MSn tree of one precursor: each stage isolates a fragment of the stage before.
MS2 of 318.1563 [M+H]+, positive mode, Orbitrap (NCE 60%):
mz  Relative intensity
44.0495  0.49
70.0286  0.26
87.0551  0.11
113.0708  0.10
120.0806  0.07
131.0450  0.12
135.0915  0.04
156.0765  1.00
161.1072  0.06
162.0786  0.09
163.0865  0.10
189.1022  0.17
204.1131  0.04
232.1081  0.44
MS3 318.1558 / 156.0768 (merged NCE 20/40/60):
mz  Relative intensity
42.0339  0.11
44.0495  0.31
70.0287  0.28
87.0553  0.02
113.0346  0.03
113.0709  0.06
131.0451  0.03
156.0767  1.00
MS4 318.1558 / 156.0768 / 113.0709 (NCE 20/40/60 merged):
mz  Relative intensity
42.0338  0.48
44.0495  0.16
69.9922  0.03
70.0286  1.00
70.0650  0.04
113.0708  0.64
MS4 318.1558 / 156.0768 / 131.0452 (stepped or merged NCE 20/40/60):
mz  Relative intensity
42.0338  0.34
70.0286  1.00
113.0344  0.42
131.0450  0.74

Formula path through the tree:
C15H20N5O3+, minus C9H10N2O gives C6H10N3O2+, minus CHNO gives C5H9N2O+
FORMULA	C15H19N5O3
SMILES	Cc1nn(CCNC(=O)N2CCNC2=O)c(C)c1-c1ccco1
